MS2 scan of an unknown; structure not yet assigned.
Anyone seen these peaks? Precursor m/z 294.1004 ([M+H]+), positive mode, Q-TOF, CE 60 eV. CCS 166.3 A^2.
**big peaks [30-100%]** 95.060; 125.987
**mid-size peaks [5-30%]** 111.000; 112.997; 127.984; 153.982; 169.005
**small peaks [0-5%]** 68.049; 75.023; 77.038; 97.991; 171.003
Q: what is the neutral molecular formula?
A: C14H16ClN3O2
Q: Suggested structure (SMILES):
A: COc1ccc(Cl)cc1C(=O)N(C)Cc1cnn(C)c1
